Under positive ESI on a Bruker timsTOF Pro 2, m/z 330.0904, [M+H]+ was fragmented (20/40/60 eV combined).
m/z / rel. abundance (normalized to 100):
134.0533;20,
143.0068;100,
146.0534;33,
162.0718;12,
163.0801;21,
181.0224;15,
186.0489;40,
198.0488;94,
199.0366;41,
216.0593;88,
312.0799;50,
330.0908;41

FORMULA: C15H17ClFNO4
GROUPS: ester, amide, benzene ring, aryl fluoride, aryl chloride
SMILES: CCOC(=O)CC(=O)NC1CCOC1c1ccc(Cl)c(F)c1
